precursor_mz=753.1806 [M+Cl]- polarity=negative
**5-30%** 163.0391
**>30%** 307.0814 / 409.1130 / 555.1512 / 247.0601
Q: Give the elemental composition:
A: C34H38O17
Q: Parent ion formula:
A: C34H38ClO17-
Q: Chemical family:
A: Organic oxygen compounds > Organooxygen compounds
Q: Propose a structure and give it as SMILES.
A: O(C(=O)C=Cc1ccc(O)cc1)C1C(Oc2cc(OC3OC(CO)C(O)C(O)C3O)cc(C)c2-c2cc(OC)cc(=O)o2)OC(CO)C(O)C1O
Q: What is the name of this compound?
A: Aloenin B
Q: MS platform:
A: Orbitrap ID-X
Q: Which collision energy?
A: NCE 20
